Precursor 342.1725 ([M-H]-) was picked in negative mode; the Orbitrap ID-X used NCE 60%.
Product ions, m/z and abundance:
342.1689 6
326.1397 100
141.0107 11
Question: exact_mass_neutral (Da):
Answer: 343.1797
Question: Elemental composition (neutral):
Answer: C21H21N5
Question: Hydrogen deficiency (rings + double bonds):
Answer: 14
Question: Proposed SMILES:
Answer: Cc1cccc(-c2[nH]c(C(C)(C)C)nc2-c2ccc3nccnc3c2)n1
